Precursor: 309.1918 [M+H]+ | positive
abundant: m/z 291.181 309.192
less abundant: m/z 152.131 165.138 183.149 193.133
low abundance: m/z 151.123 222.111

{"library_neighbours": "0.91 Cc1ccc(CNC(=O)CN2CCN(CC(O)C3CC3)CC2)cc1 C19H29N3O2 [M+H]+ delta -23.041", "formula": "C15H24N4O3", "smiles": "Cc1cc(NC(=O)CN2CCN(CC(O)C3CC3)CC2)no1", "instrument": "Orbitrap ID-X", "collision_energy": "NCE 20%"}
